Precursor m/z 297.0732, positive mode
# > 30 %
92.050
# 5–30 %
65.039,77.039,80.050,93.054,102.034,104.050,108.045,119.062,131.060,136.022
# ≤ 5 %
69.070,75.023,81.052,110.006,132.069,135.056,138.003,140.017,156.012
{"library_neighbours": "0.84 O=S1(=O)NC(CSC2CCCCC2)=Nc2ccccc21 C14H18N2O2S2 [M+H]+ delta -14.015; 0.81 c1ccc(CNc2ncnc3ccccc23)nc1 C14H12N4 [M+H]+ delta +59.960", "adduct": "[M+H]+", "formula": "C13H16N2O2S2", "fragments": "136.022 C7H6NS+, 131.060 C8H7N2+, 104.050 C7H6N+, 102.034 C7H4N+, 77.039 C6H5+", "diagnostic_ions": "77.039 = phenyl", "name": "3-[(cyclopentylsulfanyl)methyl]-2H-1lambda6,2,4-benzothiadiazine-1,1-dione", "smiles": "O=S1(=O)NC(CSC2CCCC2)=Nc2ccccc21", "instrument": "Bruker timsTOF Pro 2", "collision_energy": "60 eV", "ccs": "165.9"}
